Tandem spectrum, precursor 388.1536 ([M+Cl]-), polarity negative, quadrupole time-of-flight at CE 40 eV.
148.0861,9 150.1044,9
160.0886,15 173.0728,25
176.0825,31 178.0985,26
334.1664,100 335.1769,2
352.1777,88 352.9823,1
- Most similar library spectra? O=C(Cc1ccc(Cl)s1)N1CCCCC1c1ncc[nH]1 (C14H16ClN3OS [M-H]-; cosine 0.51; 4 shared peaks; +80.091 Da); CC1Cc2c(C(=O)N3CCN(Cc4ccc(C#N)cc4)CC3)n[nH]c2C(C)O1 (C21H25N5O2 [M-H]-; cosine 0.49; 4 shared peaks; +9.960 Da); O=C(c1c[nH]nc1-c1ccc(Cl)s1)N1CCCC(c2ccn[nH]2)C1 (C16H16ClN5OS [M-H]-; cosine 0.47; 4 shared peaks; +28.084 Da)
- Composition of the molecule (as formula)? C19H23N5O2
- Structure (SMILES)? Cc1nnc(C2CC(O)C(CNC(=O)c3ccc4ccn(C)c4c3)C2)[nH]1
